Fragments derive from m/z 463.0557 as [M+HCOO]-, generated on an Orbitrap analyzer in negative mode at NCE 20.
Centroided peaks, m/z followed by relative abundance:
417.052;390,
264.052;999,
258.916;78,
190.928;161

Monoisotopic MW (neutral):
418.0575
Which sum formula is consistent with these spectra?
C17H15Cl2F3N4O
Can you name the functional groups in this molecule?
urea; benzene ring; pyridine; piperazine; trifluoromethyl; aryl chloride
Write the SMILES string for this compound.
O=C(Nc1cccc(Cl)c1)N1CCN(c2ncc(C(F)(F)F)cc2Cl)CC1
What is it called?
4-[3-CHLORO-5-(TRIFLUOROMETHYL)PYRIDIN-2-YL]-N-(3-CHLOROPHENYL)PIPERAZINE-1-CARBOXAMIDE
